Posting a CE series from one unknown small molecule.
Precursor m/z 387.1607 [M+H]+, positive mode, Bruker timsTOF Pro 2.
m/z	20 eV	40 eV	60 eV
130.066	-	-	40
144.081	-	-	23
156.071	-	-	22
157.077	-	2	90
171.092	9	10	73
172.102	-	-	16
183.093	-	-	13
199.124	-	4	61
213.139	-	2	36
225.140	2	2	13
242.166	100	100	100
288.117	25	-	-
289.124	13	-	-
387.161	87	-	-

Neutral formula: C18H22N6O2S
Suggested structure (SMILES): Cn1nncc1S(=O)(=O)N1Cc2cnn(-c3ccccc3)c2CC(C)(C)C1
Compound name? 5-({7,7-dimethyl-1-phenyl-1H,4H,5H,6H,7H,8H-pyrazolo[4,3-c]azepin-5-yl}sulfonyl)-1-methyl-1H-1,2,3-triazole
